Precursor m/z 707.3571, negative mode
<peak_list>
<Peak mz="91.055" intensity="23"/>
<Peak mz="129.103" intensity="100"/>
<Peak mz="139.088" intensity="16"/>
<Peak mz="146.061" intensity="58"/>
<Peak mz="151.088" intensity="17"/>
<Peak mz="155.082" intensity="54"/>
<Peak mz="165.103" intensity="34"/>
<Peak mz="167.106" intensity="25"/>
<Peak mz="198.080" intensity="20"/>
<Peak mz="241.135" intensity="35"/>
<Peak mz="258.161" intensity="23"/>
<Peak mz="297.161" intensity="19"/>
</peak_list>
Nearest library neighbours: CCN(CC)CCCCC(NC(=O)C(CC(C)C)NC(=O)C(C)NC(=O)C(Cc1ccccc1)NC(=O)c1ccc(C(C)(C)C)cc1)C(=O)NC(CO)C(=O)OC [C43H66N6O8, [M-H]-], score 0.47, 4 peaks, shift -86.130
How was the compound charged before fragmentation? [M+Cl]-
State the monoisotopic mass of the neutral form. 672.3887
Based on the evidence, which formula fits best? C39H52N4O6
Annotated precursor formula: C39H52ClN4O6-
Identify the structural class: Peptidomimetics / Hybrid peptides
Best-matching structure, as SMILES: CC(C)CC(NC(=O)C(Cc1ccccc1)CC(O)C(Cc1ccccc1)NC(=O)OC(C)(C)C)C(=O)NC(Cc1ccccc1)C(N)=O
Instrument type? Orbitrap ID-X
Energy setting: NCE 60
